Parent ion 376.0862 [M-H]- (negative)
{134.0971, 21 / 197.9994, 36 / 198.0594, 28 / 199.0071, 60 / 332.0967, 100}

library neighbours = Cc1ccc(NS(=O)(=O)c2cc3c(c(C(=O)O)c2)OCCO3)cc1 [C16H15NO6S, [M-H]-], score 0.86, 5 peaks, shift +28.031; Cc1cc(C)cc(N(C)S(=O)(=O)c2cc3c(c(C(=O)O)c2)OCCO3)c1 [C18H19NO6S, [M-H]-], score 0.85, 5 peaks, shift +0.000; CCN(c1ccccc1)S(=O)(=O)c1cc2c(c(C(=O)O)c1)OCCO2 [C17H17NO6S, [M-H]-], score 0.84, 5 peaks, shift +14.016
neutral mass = 377.0933
candidate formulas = C18H19NO6S (+0.4 ppm), C10H19Cl2F2N7O2 (-2.8 ppm), C11H17ClFN9OS (-3.9 ppm); 130 CHNOPSFCl formulas within 10 ppm
formula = C18H19NO6S
smiles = Cc1ccc(N(C)S(=O)(=O)c2cc3c(c(C(=O)O)c2)OCCO3)c(C)c1
instrument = Bruker timsTOF Pro 2
collision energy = 20 eV
ccs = 191.1
